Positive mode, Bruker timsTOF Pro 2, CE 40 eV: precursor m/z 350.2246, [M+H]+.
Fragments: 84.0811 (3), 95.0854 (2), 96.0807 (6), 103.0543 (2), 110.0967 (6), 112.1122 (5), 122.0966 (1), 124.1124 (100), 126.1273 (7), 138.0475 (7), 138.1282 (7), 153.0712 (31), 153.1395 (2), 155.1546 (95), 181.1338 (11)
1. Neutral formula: C19H28FN3O2
2. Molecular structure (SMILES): COc1ccc(F)cc1C(C)NC(=O)N1CCCC1C1CCCN1C
